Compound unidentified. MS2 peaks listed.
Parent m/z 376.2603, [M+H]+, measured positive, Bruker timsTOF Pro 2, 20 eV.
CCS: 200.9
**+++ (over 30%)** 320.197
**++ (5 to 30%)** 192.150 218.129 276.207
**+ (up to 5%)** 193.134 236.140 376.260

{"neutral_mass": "375.2522", "precursor_ion": "C21H34N3O3+", "fragments": "320.197 C17H26N3O3+; 276.207 C16H26N3O+; 192.150 C11H18N3+", "neutral_losses": "C4H8 (butene) to 320.197, C5H8O2 (C5H8O2 (Boc group as isobutene + CO2)) to 276.207", "formula": "C21H33N3O3", "rdbe": "7", "groups": "amide; carbamate; pyridine; piperidine", "smiles": "CC(C)CC(=O)N(Cc1ccccn1)C1CCN(C(=O)OC(C)(C)C)CC1"}
